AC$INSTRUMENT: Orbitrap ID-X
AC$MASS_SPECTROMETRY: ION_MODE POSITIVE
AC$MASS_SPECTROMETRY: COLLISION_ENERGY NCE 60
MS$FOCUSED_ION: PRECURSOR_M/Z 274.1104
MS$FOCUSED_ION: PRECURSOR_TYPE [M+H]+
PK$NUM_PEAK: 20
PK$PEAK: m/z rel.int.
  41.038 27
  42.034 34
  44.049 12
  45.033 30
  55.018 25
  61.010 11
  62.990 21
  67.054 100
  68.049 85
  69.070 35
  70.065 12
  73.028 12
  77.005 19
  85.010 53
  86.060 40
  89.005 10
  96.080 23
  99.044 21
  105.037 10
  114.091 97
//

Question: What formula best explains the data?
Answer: C12H19NO4S
Question: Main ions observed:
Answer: 114.091 C6H12NO+; 86.060 C4H8NO+; 85.010 C4H5S+; 69.070 C5H9+; 68.049 C4H6N+; 67.054 C5H7+; 45.033 C2H5O+; 42.034 C2H4N+
Question: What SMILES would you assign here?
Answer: O=C(C1CCCCS1(=O)=O)N1CCOCC12CC2
